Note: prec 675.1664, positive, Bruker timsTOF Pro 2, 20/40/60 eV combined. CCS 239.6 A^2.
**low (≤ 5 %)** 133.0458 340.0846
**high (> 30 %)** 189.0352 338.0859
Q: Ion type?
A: [2M+H]+
Q: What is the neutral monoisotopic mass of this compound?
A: 337.0784
Q: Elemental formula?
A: C16H16FNO4S
Q: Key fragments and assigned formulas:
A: 338.0859 C16H17FNO4S+
Q: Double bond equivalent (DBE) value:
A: 9
